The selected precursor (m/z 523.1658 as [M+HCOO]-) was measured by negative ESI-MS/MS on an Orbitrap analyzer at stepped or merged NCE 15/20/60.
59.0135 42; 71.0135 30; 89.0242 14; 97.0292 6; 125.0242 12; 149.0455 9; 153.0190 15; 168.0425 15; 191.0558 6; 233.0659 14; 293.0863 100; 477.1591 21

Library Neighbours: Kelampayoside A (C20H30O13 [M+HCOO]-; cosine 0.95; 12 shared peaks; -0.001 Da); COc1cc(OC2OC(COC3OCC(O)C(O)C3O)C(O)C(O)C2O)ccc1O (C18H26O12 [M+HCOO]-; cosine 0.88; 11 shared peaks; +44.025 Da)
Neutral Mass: 478.1686
Formula: C20H30O13
Rdbe: 6
Class: Organic oxygen compounds > Organooxygen compounds > Carbohydrates and carbohydrate conjugates
Smiles: COc1cc(OC2OC(COC3OCC(O)C(O)C3O)C(O)C(O)C2O)cc(OC)c1OC
